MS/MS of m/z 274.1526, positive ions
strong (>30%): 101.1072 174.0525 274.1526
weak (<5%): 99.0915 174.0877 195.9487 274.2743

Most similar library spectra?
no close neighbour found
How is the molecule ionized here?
[M+H]+
Which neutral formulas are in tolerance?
C13H18F3N3 (+0.2 ppm), C11H15N9 (+1.0 ppm), C7H20FN5O5 (+1.7 ppm), C8H16FN9O (-3.2 ppm), C10H19F4N3O (-4.0 ppm)
Molecular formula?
C13H18F3N3
For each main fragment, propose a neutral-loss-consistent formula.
174.0525 C8H7F3N+; 101.1072 C5H13N2+
SMILES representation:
CN1CCN(Cc2ccc(N)cc2C(F)(F)F)CC1
Instrument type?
Orbitrap ID-X
CE:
15% (normalized)
